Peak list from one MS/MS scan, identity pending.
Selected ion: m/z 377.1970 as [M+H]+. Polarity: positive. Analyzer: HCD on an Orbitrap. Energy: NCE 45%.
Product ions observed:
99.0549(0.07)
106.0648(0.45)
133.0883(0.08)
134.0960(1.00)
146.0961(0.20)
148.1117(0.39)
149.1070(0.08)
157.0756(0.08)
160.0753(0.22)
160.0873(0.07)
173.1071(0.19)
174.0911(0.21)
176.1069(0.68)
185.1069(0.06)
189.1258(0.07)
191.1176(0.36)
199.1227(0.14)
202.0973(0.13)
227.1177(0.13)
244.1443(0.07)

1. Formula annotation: C22H24N4O2
2. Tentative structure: CN(C)c1cccc(CCc2nc(C3CC(=O)N(c4ccccc4)C3)no2)c1
